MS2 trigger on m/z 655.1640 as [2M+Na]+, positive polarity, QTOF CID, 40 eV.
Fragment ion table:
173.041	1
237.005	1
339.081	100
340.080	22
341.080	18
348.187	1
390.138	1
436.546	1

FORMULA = C16H16N2O3S
